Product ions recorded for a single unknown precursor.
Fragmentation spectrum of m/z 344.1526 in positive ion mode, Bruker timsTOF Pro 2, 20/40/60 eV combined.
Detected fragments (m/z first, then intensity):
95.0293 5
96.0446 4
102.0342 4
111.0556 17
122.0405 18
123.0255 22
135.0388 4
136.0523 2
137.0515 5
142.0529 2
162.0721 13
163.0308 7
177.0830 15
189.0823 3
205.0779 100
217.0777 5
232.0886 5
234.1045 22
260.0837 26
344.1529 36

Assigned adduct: [M+H]+. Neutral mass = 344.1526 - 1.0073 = 343.1453 Da.
Only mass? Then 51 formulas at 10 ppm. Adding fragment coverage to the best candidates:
C14H19F2N5O3 -0.8 ppm, 84%
C15H23FN3O3P -2.3 ppm, 76%
C17H18FN5O2 +2.5 ppm, 90%
C14H22FN5O2S -7.3 ppm, 77%
Best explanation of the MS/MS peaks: C17H18FN5O2 (+2.5 ppm, RDBE 11).
Fragments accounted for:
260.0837 C13H11FN3O2+, loss of C4H8N2
234.1045 C12H13FN3O+, loss of C5H6N2O
232.0886 C12H11FN3O+, loss of C5H8N2O
205.0779 C11H10FN2O+, loss of C6H9N3O
177.0830 C10H10FN2+, loss of C7H9N3O2
163.0308 C8H4FN2O+, loss of C9H15N3O
111.0556 C5H7N2O+, loss of C12H12FN3O
Match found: C17H18FN5O2 / CC1(c2nnc(-c3ccccc3F)o2)CN(C(=O)NCCCC#N)C1
